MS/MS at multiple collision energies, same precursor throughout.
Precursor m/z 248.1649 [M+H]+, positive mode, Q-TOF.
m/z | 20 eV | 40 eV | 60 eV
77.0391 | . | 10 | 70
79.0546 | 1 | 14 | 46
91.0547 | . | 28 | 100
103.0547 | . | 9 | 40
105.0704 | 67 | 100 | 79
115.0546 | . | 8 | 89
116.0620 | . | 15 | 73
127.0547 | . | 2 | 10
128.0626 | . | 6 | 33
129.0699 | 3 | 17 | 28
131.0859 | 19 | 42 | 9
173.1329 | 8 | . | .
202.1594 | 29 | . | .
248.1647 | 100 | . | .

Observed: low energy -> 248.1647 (C15H22NO2+) base peak; high energy -> 91.0547 (C7H7+) base peak.
1. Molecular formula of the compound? C15H21NO2
2. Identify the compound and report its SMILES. Cc1cccc(C2CCCCCN2CC(=O)O)c1
3. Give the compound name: 2-[2-(3-methylphenyl)azepan-1-yl]acetic acid
